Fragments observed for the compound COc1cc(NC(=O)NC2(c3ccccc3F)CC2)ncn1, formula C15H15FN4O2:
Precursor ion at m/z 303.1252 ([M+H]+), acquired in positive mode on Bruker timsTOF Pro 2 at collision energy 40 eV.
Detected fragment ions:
Strong, over 30%: 85.040,115.055,126.067,135.061,152.046,152.088
Medium, 5 to 30%: 109.045,111.019,133.045
Weak, up to 5%: 68.014,99.056,117.058,132.081,137.064,160.057,178.067
Collision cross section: 166.2
